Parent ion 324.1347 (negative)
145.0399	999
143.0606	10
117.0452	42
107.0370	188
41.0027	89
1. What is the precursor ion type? [M-H]-
2. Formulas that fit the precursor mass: C15H23ClF3NO (-0.2 ppm), C14H23F3NO2P (+0.4 ppm), C16H21F2N3S (-1.4 ppm), C18H19N3O3 (-2.0 ppm), C11H25ClN5O2P (-4.5 ppm); 20 CHNOPSFCl formulas within 5 ppm
3. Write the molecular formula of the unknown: C18H19N3O3
4. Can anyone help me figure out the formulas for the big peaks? 145.0399 C8H5N2O-; 117.0452 C7H5N2-; 107.0370 C6H5NO-; 41.0027 C2HO-
5. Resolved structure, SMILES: C(C)Oc1ccc(NC(=O)CC2Nc3ccccc3NC2=O)cc1
6. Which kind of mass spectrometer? Orbitrap ID-X
7. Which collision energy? 60% (normalized)
